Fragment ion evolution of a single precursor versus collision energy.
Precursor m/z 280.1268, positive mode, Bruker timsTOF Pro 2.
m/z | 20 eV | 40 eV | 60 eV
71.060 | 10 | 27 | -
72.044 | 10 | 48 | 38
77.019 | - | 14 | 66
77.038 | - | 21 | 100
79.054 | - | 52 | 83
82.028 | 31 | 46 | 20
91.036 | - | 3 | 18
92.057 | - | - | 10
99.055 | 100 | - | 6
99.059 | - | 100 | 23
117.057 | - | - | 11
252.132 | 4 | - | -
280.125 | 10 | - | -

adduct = [M+H]+
formula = C11H16F3N3O2
smiles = CCC(C)C(NC(=O)Nc1conc1C)C(F)(F)F
